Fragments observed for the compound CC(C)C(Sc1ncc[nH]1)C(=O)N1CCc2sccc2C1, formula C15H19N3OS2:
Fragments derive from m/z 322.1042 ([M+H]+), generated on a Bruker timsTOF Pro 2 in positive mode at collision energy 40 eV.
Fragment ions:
<peaks>
99.002 4 C3H3N2S+
100.010 16 C3H4N2S+
101.018 14 C3H5N2S+
111.027 11 C6H7S+
123.027 18 C7H7S+
138.038 9 C7H8NS+
139.022 3 C7H7OS+
140.053 10 C7H10NS+
148.023 30 C8H6NS+
151.010 7 C7H5NOS+
155.065 100 C7H11N2S+
166.033 37 C8H8NOS+
183.059 23 C8H11N2OS+
</peaks>
Ion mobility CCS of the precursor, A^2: 174.9
